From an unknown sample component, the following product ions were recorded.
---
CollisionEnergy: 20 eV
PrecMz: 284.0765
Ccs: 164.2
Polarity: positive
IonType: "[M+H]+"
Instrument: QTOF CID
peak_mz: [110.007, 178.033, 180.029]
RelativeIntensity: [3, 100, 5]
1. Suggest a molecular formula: C13H17NO2S2
2. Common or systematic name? 4-[(butane-1-sulfinyl)methyl]-5-methyl-2-(thiophen-3-yl)-1,3-oxazole
3. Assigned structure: CCCCS(=O)Cc1nc(-c2ccsc2)oc1C
